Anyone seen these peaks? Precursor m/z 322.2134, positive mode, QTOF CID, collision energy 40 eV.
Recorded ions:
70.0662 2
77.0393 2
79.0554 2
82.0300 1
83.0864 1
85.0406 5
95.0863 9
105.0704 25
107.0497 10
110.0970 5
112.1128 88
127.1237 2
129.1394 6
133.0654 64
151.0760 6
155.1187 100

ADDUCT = [M+H]+
NEUTRAL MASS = 321.2052
FORMULA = C17H27N3O3
DIAGNOSTIC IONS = 77.0393 = phenyl
SMILES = O=C(NCc1ccccc1OCCO)NCC1CCCCCN1
